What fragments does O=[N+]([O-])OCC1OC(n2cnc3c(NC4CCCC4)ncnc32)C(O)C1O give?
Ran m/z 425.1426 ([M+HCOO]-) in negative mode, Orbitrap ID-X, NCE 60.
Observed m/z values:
intense (>30%) at m/z 61.9879.
moderate (5-30%) at m/z 44.9978 202.1090.
faint (<5%) at m/z 134.0466.
